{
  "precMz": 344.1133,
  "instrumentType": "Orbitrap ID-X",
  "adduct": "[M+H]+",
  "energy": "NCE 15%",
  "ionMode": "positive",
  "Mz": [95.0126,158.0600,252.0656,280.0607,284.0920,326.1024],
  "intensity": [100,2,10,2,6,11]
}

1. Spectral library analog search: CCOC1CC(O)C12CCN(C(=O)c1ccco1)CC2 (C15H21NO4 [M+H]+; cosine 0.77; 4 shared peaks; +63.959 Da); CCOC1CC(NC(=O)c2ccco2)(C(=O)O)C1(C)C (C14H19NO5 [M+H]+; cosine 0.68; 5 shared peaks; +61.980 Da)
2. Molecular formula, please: C18H17NO6
3. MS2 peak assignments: 326.1024 C18H16NO5+, 284.0920 C16H14NO4+, 252.0656 C15H10NO3+, 95.0126 C5H3O2+
4. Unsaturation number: 11
5. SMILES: CCOC(=O)CN1C(=O)C(O)(CC(=O)c2ccco2)c2ccccc21
